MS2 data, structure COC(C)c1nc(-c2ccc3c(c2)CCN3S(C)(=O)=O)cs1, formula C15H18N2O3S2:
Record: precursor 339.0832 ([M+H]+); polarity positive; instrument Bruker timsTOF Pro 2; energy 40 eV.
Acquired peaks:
148.0346 0.03
173.0300 0.02
174.0382 0.07
200.0541 0.03
201.0615 0.53
227.0649 1.00
Collision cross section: 181.9
